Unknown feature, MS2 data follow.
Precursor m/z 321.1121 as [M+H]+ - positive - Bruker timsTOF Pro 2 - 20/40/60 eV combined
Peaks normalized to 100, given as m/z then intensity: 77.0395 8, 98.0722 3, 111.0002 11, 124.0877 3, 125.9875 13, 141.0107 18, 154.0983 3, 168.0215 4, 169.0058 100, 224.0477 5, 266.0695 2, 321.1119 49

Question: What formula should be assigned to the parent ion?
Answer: C15H18ClN4O2+
Question: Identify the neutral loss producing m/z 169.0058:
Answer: C7H12N4
Question: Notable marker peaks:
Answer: 77.0395 = phenyl
Question: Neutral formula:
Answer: C15H17ClN4O2
Question: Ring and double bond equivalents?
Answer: 9
Question: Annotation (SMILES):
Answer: COc1cc(C(=O)N2CC(n3nc(C)nc3C)C2)ccc1Cl
